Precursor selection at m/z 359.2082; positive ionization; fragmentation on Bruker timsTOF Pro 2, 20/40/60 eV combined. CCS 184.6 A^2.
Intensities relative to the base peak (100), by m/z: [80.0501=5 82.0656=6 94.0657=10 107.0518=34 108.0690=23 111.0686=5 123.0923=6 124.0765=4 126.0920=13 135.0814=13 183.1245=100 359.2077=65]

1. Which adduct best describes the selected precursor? [M+H]+
2. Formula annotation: C19H26N4O3
3. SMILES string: CCOc1ccc(CCC(=O)N2CC(OC)C(c3cn(C)nn3)C2)cc1
